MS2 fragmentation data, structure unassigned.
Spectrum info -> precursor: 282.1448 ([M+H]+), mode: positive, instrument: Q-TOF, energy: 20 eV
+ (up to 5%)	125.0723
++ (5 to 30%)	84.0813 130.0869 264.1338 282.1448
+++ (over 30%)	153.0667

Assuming [M+H]+, what neutral mass results? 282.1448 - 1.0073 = 281.1375 Da.
Formula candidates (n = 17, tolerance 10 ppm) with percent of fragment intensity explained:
C13H19N3O4 -0.1 ppm, 100%
C11H24NO5P -6.0 ppm, 93%
C9H15N9O2 +9.4 ppm, 100%
Fragment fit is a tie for C13H19N3O4 and C9H15N9O2. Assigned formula C13H19N3O4 (-0.1 ppm, RDBE 6).
Proposed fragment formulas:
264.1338 C13H18N3O3+, loss of water (H2O)
153.0667 C7H9N2O2+, loss of C6H11NO2
130.0869 C6H12NO2+, loss of C7H8N2O2
125.0723 C6H9N2O+, loss of C7H11NO3
84.0813 C5H10N+, loss of C8H10N2O4; tetrahydropyridinium (piperidine type)
Product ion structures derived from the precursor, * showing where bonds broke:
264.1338 *C(=O)C1CCCCN1C(=O)CCCc1nc(C)no1
153.0667 *C(=O)CCCc1nc(C)no1
130.0869 *N1CCCCC1C(=O)O
125.0723 *CCCc1nc(C)no1
Candidate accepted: Cc1noc(CCCC(=O)N2CCCCC2C(=O)O)n1, C13H19N3O4.
Stereo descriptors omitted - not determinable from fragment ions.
